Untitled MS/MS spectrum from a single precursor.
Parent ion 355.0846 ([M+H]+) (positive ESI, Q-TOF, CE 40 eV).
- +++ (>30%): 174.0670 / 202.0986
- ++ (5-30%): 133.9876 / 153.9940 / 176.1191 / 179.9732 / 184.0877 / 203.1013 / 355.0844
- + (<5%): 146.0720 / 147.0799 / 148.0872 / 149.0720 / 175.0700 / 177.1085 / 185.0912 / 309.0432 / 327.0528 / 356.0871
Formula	C15H13F3N4OS
Smiles	CCn1c(NC(=O)c2csc(C(F)(F)F)n2)nc2cc(C)ccc21
